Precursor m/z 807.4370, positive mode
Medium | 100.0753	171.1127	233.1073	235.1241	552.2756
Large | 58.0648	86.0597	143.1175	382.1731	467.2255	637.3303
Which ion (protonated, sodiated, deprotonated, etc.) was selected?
[M+H]+
What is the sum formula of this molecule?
C42H56F2N8O6
Determine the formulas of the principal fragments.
637.3303 C34H43F2N6O4+; 467.2255 C26H29F2N4O2+; 382.1731 C22H22F2N3O+; 143.1175 C7H15N2O+; 58.0648 C3H8N+
Name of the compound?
Birinapant
Inferred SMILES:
C(C)(NC)C(=O)NC(CC)C(=O)N1CC(O)CC1Cc1c(-c2[nH]c3cc(F)ccc3c2CC2CC(O)CN2C(=O)C(CC)NC(=O)C(C)NC)[nH]c2cc(F)ccc12
Instrument:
Orbitrap ID-X
Which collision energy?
NCE 30%
